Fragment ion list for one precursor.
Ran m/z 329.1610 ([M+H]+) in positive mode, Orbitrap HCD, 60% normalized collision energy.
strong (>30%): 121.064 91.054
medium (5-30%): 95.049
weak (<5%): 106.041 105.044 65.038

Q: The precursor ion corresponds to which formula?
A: C17H21N4O3+
Q: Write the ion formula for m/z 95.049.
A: C6H7O+
Q: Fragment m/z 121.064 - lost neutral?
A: C9H12N4O2
Q: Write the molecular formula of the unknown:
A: C17H20N4O3
Q: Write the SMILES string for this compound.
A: COc1cccc(CNC(=O)c2cc(N3CCOCC3)ncn2)c1
